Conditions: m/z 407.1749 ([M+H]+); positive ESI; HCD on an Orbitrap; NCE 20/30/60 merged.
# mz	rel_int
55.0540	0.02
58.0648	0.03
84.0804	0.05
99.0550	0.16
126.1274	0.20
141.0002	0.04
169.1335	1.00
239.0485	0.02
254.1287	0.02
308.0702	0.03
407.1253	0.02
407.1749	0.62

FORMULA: C19H26N4O4S
FRAGMENTS: 169.1335 C9H17N2O+, 141.0002 C6H5O2S+, 126.1274 C8H16N+, 99.0550 C4H7N2O+, 84.0804 C5H10N+
RDBE: 9
SMILES: CC1CCN(CCNC(=O)c2nc(CCS(=O)(=O)c3ccccc3)no2)CC1
NAME: 3-[2-(BENZENESULFONYL)ETHYL]-N-[2-(4-METHYLPIPERIDIN-1-YL)ETHYL]-1,2,4-OXADIAZOLE-5-CARBOXAMIDE
